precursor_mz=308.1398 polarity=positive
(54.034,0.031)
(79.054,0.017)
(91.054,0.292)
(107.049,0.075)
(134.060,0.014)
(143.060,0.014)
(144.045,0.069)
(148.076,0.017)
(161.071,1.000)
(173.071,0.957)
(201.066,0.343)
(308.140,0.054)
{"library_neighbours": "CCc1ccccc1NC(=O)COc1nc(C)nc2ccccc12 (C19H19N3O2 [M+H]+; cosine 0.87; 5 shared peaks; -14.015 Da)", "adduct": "[M+H]+", "formula": "C18H17N3O2", "precursor_ion": "C18H18N3O2+", "fragments": "201.066 C11H9N2O2+; 173.071 C10H9N2O+; 161.071 C9H9N2O+; 144.045 C9H6NO+; 91.054 C7H7+; 54.034 C3H4N+", "smiles": "Cc1nc(OCC(=O)NCc2ccccc2)c2ccccc2n1", "instrument": "Orbitrap ID-X", "collision_energy": "45% (normalized)"}
